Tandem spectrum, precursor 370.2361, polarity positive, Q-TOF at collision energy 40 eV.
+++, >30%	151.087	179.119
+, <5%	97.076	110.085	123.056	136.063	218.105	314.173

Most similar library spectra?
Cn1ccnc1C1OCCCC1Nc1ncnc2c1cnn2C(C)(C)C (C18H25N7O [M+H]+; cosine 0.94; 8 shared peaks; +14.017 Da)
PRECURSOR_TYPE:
[M+H]+
Candidate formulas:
C18H32ClN5O (-1.9 ppm), C19H27N7O (+3.0 ppm), C24H29F2N (+5.5 ppm); 33 CHNOPSFCl formulas within 10 ppm
What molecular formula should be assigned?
C19H27N7O
Loss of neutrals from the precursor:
C4H8 (butene) to 314.173
Detected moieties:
imidazole, pyrazole, pyrimidine
Please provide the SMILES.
n1ccn(CC)c1C1OCCCC1Nc1ncnc2c1cnn2C(C)(C)C
Substance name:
1-tert-butyl-N-[(2S,3S)-2-(1-ethyl-1H-imidazol-2-yl)oxan-3-yl]-1H-pyrazolo[3,4-d]pyrimidin-4-amine
